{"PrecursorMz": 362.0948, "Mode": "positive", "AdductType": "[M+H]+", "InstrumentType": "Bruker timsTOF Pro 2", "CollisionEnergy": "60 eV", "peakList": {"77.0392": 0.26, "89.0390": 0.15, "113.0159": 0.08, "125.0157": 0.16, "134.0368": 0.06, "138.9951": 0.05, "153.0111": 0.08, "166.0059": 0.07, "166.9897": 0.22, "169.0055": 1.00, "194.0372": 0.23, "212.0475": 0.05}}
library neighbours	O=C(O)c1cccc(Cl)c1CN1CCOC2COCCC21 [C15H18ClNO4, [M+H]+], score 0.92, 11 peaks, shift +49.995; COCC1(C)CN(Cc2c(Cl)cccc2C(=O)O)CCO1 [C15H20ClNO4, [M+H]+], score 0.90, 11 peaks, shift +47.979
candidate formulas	C14H20ClN3O4S (+3.4 ppm), C13H20F4NO2PS (-3.7 ppm), C16H16F4NO2P (+5.7 ppm); 114 CHNOPSFCl formulas within 10 ppm
formula	C14H20ClN3O4S
smiles	C(c1c(Cl)cccc1C(=O)O)N1CCN(S(=O)(=O)N(C)C)CC1
